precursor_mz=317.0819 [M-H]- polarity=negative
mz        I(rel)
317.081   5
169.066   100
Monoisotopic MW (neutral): 318.0892
Which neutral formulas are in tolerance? C20H14O4 (-0.1 ppm), C9H19FN2O7S (-1.6 ppm), C11H20ClFO7 (+3.2 ppm); 38 CHNOPSFCl formulas within 5 ppm
Suggest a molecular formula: C20H14O4
Major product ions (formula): 169.066 C12H9O-
Molecular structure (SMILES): O=C(O)c1ccccc1C(=O)c1ccc(O)c(-c2ccccc2)c1
Compound: Fendizoic acid
Instrument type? Orbitrap ID-X
Energy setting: NCE 15%
